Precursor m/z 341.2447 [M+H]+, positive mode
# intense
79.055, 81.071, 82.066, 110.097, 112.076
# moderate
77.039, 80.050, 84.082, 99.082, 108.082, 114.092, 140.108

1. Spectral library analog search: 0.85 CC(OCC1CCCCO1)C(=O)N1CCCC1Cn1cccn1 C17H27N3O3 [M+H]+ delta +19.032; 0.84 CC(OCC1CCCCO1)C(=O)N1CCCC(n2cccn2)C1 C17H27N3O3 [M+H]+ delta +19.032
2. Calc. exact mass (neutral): 340.2362
3. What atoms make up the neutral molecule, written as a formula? C18H32N2O4
4. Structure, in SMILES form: C1C2C(CCN1CC)OCCN2C(=O)C(C)OCC1CCCCO1
5. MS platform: Bruker timsTOF Pro 2
6. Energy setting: 60 eV
